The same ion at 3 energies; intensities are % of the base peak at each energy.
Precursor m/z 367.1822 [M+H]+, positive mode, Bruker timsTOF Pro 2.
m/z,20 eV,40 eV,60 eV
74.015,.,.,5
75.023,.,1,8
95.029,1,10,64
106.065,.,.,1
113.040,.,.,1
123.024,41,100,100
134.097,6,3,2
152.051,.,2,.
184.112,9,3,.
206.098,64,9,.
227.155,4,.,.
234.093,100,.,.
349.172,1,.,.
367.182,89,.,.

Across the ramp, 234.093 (C13H13FNO2+) is the base peak at the low end and 123.024 (C7H4FO+) at the high end.
1. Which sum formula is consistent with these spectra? C22H23FN2O2
2. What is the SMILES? O=C(Nc1ccc2c(c1)CCC2)C1CCN(C(=O)c2ccc(F)cc2)CC1
